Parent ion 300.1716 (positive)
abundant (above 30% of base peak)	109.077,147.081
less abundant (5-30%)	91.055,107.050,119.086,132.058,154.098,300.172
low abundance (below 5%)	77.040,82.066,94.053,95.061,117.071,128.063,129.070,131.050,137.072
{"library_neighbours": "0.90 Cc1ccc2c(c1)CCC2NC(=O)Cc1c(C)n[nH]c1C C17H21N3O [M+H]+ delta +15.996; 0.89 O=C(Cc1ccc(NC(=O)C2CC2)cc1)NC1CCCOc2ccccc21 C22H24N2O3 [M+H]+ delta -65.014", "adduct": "[M+H]+", "neutral_mass": "299.1634", "formula": "C17H21N3O2", "fragments": "154.098 C7H12N3O+, 147.081 C10H11O+, 109.077 C6H9N2+, 107.050 C7H7O+, 91.055 C7H7+", "rdbe": "9", "smiles": "CC(C(=O)NC1CCCOc2ccccc21)c1ccnn1C", "instrument": "Bruker timsTOF Pro 2", "collision_energy": "stepped 20/40/60 eV", "ccs": "171.0"}
